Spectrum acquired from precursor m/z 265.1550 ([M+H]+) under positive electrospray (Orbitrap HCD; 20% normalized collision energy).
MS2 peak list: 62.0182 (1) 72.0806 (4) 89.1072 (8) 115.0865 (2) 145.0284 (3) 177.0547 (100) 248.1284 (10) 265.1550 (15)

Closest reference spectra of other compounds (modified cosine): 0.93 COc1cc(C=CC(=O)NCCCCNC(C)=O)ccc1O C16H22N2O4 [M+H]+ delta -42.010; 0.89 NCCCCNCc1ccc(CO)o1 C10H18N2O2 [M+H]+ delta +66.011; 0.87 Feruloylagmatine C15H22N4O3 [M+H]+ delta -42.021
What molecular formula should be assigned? C14H20N2O3
Fragmentation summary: 248.1284 C14H18NO3+; 177.0547 C10H9O3+; 89.1072 C4H13N2+; 72.0806 C4H10N+
What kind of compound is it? Phenylpropanoids and polyketides > Cinnamic acids and derivatives
Origin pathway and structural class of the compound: Alkaloids > Ornithine alkaloids > Polyamines
Annotated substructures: amide; phenol; methoxy; primary amine; benzene ring
Predicted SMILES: c1(O)ccc(C=CC(=O)NCCCCN)cc1OC
Which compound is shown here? Feruloylputrescine
Detected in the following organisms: Solanum tuberosum, Nicotiana tabacum
